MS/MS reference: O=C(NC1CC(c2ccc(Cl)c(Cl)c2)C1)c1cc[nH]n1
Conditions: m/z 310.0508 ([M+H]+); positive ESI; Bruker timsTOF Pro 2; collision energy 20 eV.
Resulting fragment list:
ProductMz:
95.0248 112.0515 163.0318 164.0395 199.0082 310.0516
RA:
0.199 0.170 0.221 0.386 1.000 0.199
ion:
[C4H3N2O+] [C4H6N3O+] [C10H8Cl+] [C10H9Cl+] [C10H9Cl2+] [C14H14Cl2N3O+]
CCS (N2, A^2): 179.3
